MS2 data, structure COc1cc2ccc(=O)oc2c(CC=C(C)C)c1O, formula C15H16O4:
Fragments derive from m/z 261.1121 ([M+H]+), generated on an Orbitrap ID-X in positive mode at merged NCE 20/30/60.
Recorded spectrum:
strong (>30%): 162.0314 [C9H6O3+] 205.0500 [C11H9O4+]
medium (5-30%): 91.0541 [C7H7+] 121.0648 134.0362 [C8H6O2+] 190.0265 [C10H6O4+] 261.1123 [C15H17O4+]
weak (<5%): 106.0412 131.0491 [C9H7O+] 149.0600 [C9H9O2+]
